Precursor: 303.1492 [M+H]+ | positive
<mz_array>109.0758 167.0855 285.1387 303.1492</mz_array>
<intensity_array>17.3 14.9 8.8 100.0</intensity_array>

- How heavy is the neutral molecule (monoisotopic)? 302.1419
- Suggest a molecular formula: C20H18N2O
- What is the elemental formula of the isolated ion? C20H19N2O+
- Any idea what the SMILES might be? Cc1ccc(NC(=O)Cc2ccc(-c3ccccc3)cc2)nc1
- Which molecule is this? 2-[1,1'-biphenyl]-4-yl-N-(5-methyl-2-pyridinyl)acetamide
- Which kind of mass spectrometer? Orbitrap ID-X
- Collision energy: NCE 20%
